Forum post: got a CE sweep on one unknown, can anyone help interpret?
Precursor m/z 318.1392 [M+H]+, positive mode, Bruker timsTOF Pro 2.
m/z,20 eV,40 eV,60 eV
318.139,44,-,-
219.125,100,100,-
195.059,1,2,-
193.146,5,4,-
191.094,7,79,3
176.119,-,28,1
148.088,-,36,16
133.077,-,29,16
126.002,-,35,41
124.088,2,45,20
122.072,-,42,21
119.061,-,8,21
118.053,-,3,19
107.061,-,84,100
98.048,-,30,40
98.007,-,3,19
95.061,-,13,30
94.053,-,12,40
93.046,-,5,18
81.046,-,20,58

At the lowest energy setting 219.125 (C11H15N4O+) is the base peak; at the highest, 107.061 (C6H7N2+) is.
Fragments	219.125 C11H15N4O+, 191.094 C9H11N4O+, 176.119 C10H14N3+, 148.088 C8H10N3+, 133.077 C8H9N2+, 126.002 C5H4NOS+, 124.088 C6H10N3+, 122.072 C6H8N3+
Formula	C15H19N5OS
Smiles	CN(Cc1ncccn1)C1CCN(C(=O)Nc2ccsc2)C1
